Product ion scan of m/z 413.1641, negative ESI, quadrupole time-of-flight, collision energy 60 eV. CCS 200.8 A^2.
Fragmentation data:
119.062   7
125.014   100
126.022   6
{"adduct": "[M-H]-", "formula": "C23H27ClN2O3", "groups": "urea; benzene ring; morpholine; aryl chloride", "smiles": "O=C(NC(Cc1ccccc1Cl)c1ccccc1)N1CCOC2(CCOCC2)C1", "name": "N-[2-(2-chlorophenyl)-1-phenylethyl]-1,9-dioxa-4-azaspiro[5.5]undecane-4-carboxamide"}
